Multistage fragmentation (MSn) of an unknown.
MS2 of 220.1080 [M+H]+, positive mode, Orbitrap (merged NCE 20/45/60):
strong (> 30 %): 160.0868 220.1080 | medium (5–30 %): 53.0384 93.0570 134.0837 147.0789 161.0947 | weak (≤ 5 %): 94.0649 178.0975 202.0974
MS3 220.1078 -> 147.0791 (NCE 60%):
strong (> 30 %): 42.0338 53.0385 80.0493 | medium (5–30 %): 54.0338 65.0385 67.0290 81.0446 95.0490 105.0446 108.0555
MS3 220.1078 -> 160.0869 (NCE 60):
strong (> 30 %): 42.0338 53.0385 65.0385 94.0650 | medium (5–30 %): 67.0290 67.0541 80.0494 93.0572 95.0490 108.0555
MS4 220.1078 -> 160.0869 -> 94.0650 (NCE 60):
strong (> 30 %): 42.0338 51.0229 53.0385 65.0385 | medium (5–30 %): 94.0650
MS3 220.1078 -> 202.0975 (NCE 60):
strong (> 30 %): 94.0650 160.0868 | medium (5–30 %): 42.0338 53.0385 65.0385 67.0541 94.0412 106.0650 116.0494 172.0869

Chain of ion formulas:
C11H14N3O2+ -(C3H5O2)-> C8H9N3+
C11H14N3O2+ -(C2H4O2)-> C9H10N3+
C11H14N3O2+ -(H2O)-> C11H12N3O+
Formula: C11H13N3O2
Smiles: Cc1nc2ccnn2c(C)c1CCC(=O)O
Name: 3-{5,7-dimethylpyrazolo[1,5-a]pyrimidin-6-yl}propanoic acid
